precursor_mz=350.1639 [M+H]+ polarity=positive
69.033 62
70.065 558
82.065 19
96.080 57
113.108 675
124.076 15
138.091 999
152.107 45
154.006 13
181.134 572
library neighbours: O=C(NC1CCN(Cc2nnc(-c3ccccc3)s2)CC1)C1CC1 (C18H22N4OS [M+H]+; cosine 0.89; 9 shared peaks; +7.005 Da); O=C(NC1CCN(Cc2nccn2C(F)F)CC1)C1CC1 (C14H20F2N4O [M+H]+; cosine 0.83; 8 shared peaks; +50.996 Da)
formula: C18H24ClN3O2
smiles: O=C(CCN1CCC(NC(=O)C2CC2)CC1)Nc1ccc(Cl)cc1
instrument: Bruker timsTOF Pro 2
collision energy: 40 eV
ccs: 190.1
